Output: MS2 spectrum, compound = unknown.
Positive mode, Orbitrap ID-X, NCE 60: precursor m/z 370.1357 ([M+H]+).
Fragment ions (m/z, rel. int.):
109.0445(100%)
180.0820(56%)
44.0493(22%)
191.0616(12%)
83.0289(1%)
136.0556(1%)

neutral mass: 369.1289
fragments: 191.0616 C10H8FN2O+; 180.0820 C10H11FNO+; 109.0445 C7H6F+; 44.0493 C2H6N+
formula: C20H17F2N3O2
rdbe: 13
smiles: O=C(Cc1ccc(F)cc1)NCCOc1ccc(-c2ccc(F)cc2)nn1
